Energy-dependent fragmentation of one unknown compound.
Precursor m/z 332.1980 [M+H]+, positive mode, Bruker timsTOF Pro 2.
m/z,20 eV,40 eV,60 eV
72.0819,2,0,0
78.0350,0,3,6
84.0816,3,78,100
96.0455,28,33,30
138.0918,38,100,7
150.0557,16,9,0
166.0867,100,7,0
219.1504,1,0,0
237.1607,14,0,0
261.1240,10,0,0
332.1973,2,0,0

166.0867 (C9H12NO2+) dominates at low energy and 84.0816 (C5H10N+) at high energy.
Q: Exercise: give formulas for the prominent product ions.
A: 237.1607 C13H21N2O2+; 166.0867 C9H12NO2+; 150.0557 C8H8NO2+; 138.0918 C8H12NO+; 96.0455 C5H6NO+; 84.0816 C5H10N+
Q: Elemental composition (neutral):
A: C18H25N3O3
Q: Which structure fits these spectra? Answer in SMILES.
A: O=C(CCn1ccccc1=O)NC1(C(=O)NCC2CC2)CCCC1
